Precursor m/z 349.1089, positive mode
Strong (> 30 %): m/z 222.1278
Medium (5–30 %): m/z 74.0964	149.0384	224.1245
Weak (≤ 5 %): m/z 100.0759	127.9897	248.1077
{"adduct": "[M+H]+", "neutral_mass": "348.1023", "formula": "C13H21ClN4O3S", "fragments": "222.1278 C8H20N3O2S+, 100.0759 C5H10NO+, 74.0964 C4H12N+", "groups": "amide; sulfonamide; piperazine; aryl chloride", "smiles": "CCN(CC)S(=O)(=O)N1CCN(C(=O)c2cc(Cl)c[nH]2)CC1", "instrument": "Bruker timsTOF Pro 2", "collision_energy": "20 eV", "ccs": "174.1"}
